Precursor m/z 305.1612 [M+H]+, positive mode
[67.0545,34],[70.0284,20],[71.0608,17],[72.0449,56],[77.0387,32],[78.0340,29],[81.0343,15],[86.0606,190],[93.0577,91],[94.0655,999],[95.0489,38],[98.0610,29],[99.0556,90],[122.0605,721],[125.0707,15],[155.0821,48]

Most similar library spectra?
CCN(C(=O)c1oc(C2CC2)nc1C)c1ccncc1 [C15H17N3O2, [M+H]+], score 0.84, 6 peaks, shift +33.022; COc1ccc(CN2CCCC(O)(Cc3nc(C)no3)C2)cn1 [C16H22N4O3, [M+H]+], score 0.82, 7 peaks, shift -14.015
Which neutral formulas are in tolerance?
C15H20N4O3 (+1.3 ppm), C15H28O2S2 (+2.8 ppm), C14H24O7 (+5.7 ppm), C9H22F2N4O5 (-6.3 ppm), C15H23ClF2N2 (+7.0 ppm); 20 CHNOPSFCl formulas within 10 ppm
Empirical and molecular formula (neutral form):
C15H20N4O3
Give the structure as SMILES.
CCc1nnc(C2CN(Cc3nc(C)ccc3O)CCO2)o1
Instrument:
Bruker timsTOF Pro 2
Collision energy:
60 eV
Collision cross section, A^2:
168.7
